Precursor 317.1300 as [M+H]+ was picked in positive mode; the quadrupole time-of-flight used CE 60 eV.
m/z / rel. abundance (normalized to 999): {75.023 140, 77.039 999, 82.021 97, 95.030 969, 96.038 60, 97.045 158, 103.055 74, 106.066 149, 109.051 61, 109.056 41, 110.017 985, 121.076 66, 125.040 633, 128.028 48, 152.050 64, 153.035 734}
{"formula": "C17H17FN2O3", "smiles": "COc1cccc(C(=O)Nc2cccc(NC(C)=O)c2C)c1F", "name": "N-(3-acetamido-2-methylphenyl)-2-fluoro-3-methoxybenzamide"}
